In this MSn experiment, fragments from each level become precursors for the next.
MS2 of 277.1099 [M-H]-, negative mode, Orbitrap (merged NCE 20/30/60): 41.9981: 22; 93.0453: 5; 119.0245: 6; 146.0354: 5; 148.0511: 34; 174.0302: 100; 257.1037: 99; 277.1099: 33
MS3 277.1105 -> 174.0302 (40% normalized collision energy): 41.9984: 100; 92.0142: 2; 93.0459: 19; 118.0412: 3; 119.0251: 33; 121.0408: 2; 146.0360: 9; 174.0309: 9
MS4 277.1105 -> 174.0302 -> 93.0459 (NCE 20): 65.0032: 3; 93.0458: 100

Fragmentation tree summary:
C13H14FN4O2- -(C5H10FN)-> C8H4N3O2-
- What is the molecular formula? C13H15FN4O2
- Enter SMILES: O=C1NCc2cc(NC(=O)N3CCCC(F)C3)cnc21
